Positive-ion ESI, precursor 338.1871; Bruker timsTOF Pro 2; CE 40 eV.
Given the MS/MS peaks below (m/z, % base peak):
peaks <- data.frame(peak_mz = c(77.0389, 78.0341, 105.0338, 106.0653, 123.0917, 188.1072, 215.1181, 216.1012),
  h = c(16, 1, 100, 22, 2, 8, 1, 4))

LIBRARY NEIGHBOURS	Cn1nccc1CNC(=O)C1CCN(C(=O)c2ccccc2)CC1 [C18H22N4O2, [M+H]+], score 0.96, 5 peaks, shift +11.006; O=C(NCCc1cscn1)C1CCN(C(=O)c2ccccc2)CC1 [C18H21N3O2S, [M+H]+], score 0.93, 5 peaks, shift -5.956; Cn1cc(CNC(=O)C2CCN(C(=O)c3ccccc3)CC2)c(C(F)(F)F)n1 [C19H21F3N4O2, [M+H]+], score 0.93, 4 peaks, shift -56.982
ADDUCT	[M+H]+
NEUTRAL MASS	337.1790
FORMULA	C20H23N3O2
GROUPS	amide; benzene ring; pyridine; piperidine
SMILES	CC(NC(=O)C1CCCN(C(=O)c2ccccc2)C1)c1cccnc1
